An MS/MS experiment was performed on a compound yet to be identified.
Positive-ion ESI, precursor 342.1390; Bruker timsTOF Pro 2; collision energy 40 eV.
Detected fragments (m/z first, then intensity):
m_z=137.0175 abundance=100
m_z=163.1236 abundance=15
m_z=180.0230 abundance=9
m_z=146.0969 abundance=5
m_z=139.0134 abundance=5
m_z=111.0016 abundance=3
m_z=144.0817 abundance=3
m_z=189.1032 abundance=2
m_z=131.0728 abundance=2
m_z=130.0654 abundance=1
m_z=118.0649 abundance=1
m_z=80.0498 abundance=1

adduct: [M+H]+
precursor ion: C17H20N5OS+
fragments: 180.0230 C7H6N3OS+; 163.1236 C10H15N2+; 137.0175 C6H5N2S+
formula: C17H19N5OS
smiles: O=C(NCc1cn2ccsc2n1)N1CCC(c2ccncc2)CC1
